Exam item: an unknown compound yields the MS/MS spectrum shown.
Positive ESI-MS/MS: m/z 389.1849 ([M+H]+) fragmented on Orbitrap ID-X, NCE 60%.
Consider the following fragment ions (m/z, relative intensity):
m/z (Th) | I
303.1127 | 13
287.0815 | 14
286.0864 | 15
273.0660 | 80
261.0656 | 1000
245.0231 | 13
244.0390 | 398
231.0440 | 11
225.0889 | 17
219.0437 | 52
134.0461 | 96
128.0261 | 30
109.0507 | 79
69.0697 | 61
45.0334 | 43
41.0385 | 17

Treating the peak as [M+H]+ leaves a neutral of 389.1849 - 1.0073 = 388.1776 Da.
Of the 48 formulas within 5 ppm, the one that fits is C19H25ClN6O (-0.6 ppm, RDBE 10).
Fragment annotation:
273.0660 C12H10ClN6+, loss of C7H16O
261.0656 C11H10ClN6+, loss of C8H16O
244.0390 C11H7ClN5+, loss of C8H19NO
128.0261 C6H7ClN+, loss of C13H19N5O
69.0697 C5H9+, loss of C14H17ClN6O
45.0334 C2H5O+, loss of C17H21ClN6
Cleavage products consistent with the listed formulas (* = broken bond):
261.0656 *Nc1nc(Nc2cccc(Cl)c2)c2ncn(*)c2n1
244.0390 *c1nc(Nc2cccc(Cl)c2)c2ncn(*)c2n1
128.0261 *Nc1cccc(Cl)c1
69.0697 *CC(*)C(C)C
The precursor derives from purvalanol A (C19H25ClN6O), SMILES c12ncn(C(C)C)c1nc(NC(CO)C(C)C)nc2Nc1cccc(Cl)c1.
